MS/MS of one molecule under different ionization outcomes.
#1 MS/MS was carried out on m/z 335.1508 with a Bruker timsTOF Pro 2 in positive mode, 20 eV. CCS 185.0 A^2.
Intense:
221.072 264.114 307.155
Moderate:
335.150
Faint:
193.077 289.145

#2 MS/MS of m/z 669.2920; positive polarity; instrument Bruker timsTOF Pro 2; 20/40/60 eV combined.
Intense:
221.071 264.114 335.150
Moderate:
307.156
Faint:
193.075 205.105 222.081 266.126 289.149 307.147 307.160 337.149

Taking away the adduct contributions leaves 334.1435 from 335.1508 as [M+H]+, 334.1424 from 669.2920 as [2M+H]+.
Question: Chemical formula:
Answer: C19H18N4O2
Question: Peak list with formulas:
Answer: from the [2M+H]+ precursor, 335.150 C19H19N4O2+; 307.156 C18H19N4O+; 264.114 C16H14N3O+; 221.071 C14H9N2O+
Question: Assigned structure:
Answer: CC1C(=O)NCCN1C(=O)c1cccc(Nc2ccc(C#N)cc2)c1
